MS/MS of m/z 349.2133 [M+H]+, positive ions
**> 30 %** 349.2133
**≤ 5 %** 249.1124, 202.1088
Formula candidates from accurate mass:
C12H25F5N6 (-0.2 ppm), C20H24N6 (-0.6 ppm), C17H30F2N2OS (+3.8 ppm), C17H25FN6O (-3.9 ppm), C19H28F4O (-4.6 ppm); 15 CHNOPSFCl formulas within 5 ppm
Which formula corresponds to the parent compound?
C20H24N6
Index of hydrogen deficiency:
12
What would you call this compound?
4-(2-methyl-1H-imidazol-1-yl)-6-[4-(2-phenylethyl)piperazin-1-yl]pyrimidine
Top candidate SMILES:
N1(c2cc(-n3ccnc3C)ncn2)CCN(CCc2ccccc2)CC1
MS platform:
Orbitrap ID-X
Collision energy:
NCE 20%
